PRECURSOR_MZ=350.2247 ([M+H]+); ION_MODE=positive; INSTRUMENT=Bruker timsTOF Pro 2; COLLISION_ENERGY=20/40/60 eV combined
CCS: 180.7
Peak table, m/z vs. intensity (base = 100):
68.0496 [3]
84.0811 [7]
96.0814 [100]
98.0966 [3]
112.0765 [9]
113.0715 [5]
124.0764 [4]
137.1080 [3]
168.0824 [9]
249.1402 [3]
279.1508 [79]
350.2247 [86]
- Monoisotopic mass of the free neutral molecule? 349.2166
- Which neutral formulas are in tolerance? C20H32NO2P (+1.0 ppm), C19H28FN3O2 (+2.5 ppm), C22H27N3O (+5.8 ppm), C18H36ClNOS (-9.1 ppm), C17H27F4N3 (+9.5 ppm); 22 CHNOPSFCl formulas within 10 ppm
- What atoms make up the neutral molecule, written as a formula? C19H28FN3O2
- SMILES: O=C(CN1CCCC(N2CCCC2)C1)NCCOc1cccc(F)c1
- Substance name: N-[2-(3-fluorophenoxy)ethyl]-2-[3-(pyrrolidin-1-yl)piperidin-1-yl]acetamide
